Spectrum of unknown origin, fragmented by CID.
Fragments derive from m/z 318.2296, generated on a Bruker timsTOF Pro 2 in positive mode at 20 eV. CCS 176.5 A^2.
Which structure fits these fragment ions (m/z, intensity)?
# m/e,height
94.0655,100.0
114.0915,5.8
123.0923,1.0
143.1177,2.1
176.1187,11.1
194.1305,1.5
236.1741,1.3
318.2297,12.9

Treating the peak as [M+H]+ leaves a neutral of 318.2296 - 1.0073 = 317.2223 Da.
Note: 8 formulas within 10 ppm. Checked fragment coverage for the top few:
C14H28FN5O2 -1.2 ppm, 90%
C17H27N5O +2.4 ppm, 100%
C15H32N3O2P -2.8 ppm, 90%
C14H31N5OS -8.2 ppm, 90%
Fragment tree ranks C17H27N5O first (+2.4 ppm, RDBE 7).
Working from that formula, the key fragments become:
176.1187 C10H14N3+, loss of C7H14N2O
114.0915 C6H12NO+, loss of C11H16N4
94.0655 C6H8N+, loss of C11H20N4O
Fragment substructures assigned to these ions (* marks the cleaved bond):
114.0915 *C1OCCN(CC)C1*
94.0655 *Cc1ccn(C)c1
Solution: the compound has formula C17H27N5O and SMILES CCN1CCOC(CNCc2ccn(C)c2)C1c1nccn1C.
